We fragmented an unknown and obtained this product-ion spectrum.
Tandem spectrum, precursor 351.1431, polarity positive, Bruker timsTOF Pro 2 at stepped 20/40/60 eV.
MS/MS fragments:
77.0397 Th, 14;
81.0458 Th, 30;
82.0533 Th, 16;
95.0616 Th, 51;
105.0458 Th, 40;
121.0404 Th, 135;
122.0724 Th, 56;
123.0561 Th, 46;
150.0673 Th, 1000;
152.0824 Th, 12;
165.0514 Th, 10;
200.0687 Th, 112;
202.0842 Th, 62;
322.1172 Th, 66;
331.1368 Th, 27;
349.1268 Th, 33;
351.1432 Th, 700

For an [M+H]+ ion, the uncharged species has mass 351.1431 - 1.0073 = 350.1358 Da.
Of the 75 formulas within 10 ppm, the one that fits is C17H17F3N4O (+1.1 ppm, RDBE 10).
Product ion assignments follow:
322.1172 C16H15F3N3O+, loss of CH3N
202.0842 C10H11F3N+, loss of C7H7N3O
200.0687 C10H9F3N+, loss of C7H9N3O
150.0673 C7H8N3O+, loss of C10H10F3N
123.0561 C6H7N2O+, loss of C11H11F3N2
121.0404 C6H5N2O+, loss of C11H13F3N2
For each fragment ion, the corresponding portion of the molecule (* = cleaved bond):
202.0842 *N1CCc2cc(C(F)(F)F)ccc2C1
200.0687 *N1CCc2cc(C(F)(F)F)ccc2C1
150.0673 *C(=O)c1[nH]nc2c1CNCC2
In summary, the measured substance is O=C(c1[nH]nc2c1CNCC2)N1CCc2cc(C(F)(F)F)ccc2C1, of composition C17H17F3N4O.
